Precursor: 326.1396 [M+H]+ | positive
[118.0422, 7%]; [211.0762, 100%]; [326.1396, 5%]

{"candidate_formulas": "C16H20FNO5 (-0.7 ppm), C19H19NO4 (+2.8 ppm), C14H28ClNOS2 (+6.9 ppm), C13H24ClNO6 (+9.6 ppm); 44 CHNOPSFCl formulas within 10 ppm", "formula": "C19H19NO4", "fragments": "211.0762 C14H11O2+; 118.0422 C8H6O+", "smiles": "O=C(O)C1CCCN1C(=O)c1ccc(COc2ccccc2)cc1", "instrument": "Bruker timsTOF Pro 2", "collision_energy": "20 eV", "ccs": "184.5"}
